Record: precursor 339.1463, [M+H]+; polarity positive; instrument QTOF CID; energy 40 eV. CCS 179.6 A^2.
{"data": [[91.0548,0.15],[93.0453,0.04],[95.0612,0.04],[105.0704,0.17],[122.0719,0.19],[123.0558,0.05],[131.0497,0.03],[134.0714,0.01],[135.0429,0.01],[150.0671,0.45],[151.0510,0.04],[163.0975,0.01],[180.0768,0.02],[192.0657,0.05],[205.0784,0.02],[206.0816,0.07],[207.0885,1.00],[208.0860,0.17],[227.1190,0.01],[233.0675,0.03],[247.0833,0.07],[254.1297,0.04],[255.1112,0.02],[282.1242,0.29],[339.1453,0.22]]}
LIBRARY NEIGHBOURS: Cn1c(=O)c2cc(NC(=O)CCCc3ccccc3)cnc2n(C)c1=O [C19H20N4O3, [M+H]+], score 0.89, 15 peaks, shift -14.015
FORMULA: C18H18N4O3
SMILES: Cn1c(=O)c2cc(NC(=O)CCc3ccccc3)cnc2n(C)c1=O
NAME: N-{1,3-dimethyl-2,4-dioxo-1H,2H,3H,4H-pyrido[2,3-d]pyrimidin-6-yl}-3-phenylpropanamide
